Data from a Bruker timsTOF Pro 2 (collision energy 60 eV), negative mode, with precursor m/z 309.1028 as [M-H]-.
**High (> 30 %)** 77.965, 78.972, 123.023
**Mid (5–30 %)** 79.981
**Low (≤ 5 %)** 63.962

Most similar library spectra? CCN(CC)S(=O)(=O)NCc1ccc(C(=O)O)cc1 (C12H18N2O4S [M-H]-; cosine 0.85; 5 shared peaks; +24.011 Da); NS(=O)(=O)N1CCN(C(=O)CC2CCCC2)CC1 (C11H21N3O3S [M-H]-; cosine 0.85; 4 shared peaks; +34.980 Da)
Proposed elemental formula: C13H18N4O3S
Functional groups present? methoxy, sulfonamide, benzene ring, imidazole
Compound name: ({[4-(4-methoxyphenyl)-1H-imidazol-2-yl]methyl}sulfamoyl)dimethylamine
SMILES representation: COc1ccc(-c2c[nH]c(CNS(=O)(=O)N(C)C)n2)cc1
